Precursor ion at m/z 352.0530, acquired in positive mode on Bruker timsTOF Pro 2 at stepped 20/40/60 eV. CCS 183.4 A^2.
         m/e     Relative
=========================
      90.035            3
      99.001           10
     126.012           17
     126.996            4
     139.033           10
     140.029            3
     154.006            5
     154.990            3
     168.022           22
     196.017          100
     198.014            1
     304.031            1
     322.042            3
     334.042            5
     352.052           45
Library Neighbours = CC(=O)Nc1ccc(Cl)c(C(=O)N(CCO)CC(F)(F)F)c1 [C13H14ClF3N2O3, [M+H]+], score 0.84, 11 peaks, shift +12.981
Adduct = [M+H]+
Formula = C15H14ClN3O3S
Name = 2-chloro-5-acetamido-N-{4H,6H,7H-pyrano[4,3-d][1,3]thiazol-2-yl}benzamide
Smiles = CC(=O)Nc1ccc(Cl)c(C(=O)Nc2nc3c(s2)COCC3)c1
